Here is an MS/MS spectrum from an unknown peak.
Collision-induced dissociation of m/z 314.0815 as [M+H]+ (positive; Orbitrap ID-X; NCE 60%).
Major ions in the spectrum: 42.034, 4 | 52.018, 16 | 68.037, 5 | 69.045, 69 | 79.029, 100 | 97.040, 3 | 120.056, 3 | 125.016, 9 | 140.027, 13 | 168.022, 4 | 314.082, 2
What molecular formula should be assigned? C15H12ClN5O
Inferred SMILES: Cc1c(Cl)cccc1NC(=O)c1ccc(-n2ccnc2)nn1
